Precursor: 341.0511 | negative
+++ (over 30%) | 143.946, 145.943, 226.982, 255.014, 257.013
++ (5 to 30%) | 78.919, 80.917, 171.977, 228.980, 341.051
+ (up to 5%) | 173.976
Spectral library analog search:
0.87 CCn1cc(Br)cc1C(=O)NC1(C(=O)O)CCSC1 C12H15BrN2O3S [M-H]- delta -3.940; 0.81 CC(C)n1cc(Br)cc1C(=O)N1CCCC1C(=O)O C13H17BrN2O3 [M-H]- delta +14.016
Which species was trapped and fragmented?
[M-H]-
So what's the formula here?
C14H19BrN2O3
Notable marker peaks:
78.919 = bromide
What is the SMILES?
CCn1cc(Br)cc1C(=O)N(CC(C)C(=O)O)C1CC1
Which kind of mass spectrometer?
Bruker timsTOF Pro 2
Which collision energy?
20/40/60 eV combined
CCS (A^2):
171.7
